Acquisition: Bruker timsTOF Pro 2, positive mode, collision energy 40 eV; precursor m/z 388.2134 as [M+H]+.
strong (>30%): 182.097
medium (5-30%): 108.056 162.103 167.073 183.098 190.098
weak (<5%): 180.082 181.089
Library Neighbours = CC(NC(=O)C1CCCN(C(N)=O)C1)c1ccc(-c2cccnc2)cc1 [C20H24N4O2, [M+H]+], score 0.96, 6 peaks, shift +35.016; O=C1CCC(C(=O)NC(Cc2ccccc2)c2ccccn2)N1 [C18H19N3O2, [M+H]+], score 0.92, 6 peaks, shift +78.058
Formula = C23H25N5O
Smiles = CC(NC(=O)C1CCN(c2cnccn2)CC1)c1ccc(-c2ccncc2)cc1
